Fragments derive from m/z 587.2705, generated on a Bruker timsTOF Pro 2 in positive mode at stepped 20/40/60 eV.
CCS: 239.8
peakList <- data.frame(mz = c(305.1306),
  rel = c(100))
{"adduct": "[2M+Na]+", "formula": "C14H22N2O2S"}
